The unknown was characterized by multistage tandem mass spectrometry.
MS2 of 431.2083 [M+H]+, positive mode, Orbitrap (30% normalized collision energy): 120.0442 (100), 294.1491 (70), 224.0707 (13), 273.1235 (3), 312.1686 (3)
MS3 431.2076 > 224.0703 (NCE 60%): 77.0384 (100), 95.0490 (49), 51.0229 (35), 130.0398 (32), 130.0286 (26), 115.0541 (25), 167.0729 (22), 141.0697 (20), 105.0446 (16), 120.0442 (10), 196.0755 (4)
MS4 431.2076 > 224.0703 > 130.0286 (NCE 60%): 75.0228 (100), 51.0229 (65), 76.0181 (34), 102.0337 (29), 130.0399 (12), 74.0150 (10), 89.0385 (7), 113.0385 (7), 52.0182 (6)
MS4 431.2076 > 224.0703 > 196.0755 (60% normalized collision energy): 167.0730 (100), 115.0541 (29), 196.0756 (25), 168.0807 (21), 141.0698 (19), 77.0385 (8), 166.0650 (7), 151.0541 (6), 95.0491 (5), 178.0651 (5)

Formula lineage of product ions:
C25H27N4O3+ -(C11H17N3O)-> C14H10NO2+ -(C6H6O)-> C8H4NO+
C25H27N4O3+ -(C11H17N3O)-> C14H10NO2+ -(CO)-> C13H10NO+
1. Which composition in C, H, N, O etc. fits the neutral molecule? C25H26N4O3
2. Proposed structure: CCCCCOc1ccc(C2Nc3ccccc3C(=O)N2NC(=O)c2ccncc2)cc1
